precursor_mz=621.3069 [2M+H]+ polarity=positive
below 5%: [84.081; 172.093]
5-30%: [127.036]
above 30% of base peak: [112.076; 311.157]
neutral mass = 310.1493
formula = C16H20F2N2O2
smiles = CCN(Cc1ccc(F)cc1F)C(=O)C1CCCC(=O)N1C
instrument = Bruker timsTOF Pro 2
collision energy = 20/40/60 eV combined
ccs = 256.2
